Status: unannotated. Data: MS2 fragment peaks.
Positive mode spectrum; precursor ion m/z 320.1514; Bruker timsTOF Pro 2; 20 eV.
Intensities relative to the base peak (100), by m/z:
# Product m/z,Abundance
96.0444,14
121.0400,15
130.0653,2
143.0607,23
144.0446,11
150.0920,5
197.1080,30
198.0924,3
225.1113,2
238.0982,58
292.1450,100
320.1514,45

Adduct [M+H]+ -> M = 320.1514 - 1.0073 = 319.1441 Da
Mass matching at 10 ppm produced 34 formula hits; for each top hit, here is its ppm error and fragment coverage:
C10H19ClFN9 +1.6 ppm, 75%
C18H17N5O +2.5 ppm, 99%
C10H18F5N5O +3.0 ppm, 61%
C10H21N7O3S +4.6 ppm, 52%
C11H22N5O4P +10.0 ppm, 48%
Fragment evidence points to C18H17N5O; deviation +2.5 ppm, 13 rings plus double bonds.
Working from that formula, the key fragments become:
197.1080 C13H13N2+, loss of C5H5N3O
144.0446 C9H6NO+, loss of C9H12N4
143.0607 C9H7N2+, loss of C9H11N3O
121.0400 C6H5N2O+, loss of C12H13N3
96.0444 C5H6NO+, loss of C13H12N4
Rough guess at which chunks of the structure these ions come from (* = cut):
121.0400 *C(=O)N(*)c1cccnc1
96.0444 *C(=O)N(*)CC1CC1
Final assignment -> N-(cyclopropylmethyl)-N-(pyridin-3-yl)-4-(1H-1,2,3-triazol-1-yl)benzamide, C18H17N5O, O=C(c1ccc(-n2ccnn2)cc1)N(CC1CC1)c1cccnc1
Isomers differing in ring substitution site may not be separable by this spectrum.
